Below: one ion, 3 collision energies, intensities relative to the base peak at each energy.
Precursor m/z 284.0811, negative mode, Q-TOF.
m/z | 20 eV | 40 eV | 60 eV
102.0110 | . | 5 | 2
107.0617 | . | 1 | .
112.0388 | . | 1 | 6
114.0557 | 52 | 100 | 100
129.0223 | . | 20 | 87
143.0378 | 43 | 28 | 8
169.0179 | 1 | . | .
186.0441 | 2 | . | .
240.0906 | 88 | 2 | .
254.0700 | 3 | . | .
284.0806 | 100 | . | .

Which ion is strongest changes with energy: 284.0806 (C12H15ClN3O3-) at the low end, 114.0557 (C5H8NO2-) at the high end.
{"adduct": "[M-H]-", "fragments": "240.0906 C11H15ClN3O-; 143.0378 C6H8ClN2-; 129.0223 C5H6ClN2-; 114.0557 C5H8NO2-", "formula": "C12H16ClN3O3", "smiles": "Cc1nn(CC(=O)N2CCC(C(=O)O)C2)c(C)c1Cl"}
